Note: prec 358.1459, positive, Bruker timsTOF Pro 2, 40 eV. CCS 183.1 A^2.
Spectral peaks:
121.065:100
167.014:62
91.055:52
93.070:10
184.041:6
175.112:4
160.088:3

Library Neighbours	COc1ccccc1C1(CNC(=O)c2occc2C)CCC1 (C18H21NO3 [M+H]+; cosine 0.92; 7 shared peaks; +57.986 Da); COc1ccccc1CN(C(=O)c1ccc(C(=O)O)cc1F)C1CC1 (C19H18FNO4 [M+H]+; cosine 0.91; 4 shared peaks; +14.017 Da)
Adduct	[M+H]+
Candidate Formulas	C14H24N5O2PS (-0.6 ppm), C20H20FNO4 (+2.8 ppm), C12H24FN3O6S (+4.6 ppm), C10H21F6N5S (-10.0 ppm); 70 CHNOPSFCl formulas within 10 ppm
Formula	C20H20FNO4
Fragments	167.014 C8H4FO3+; 121.065 C8H9O+; 91.055 C7H7+
Smiles	COc1ccccc1C1(CNC(=O)c2ccc(C(=O)O)cc2F)CCC1
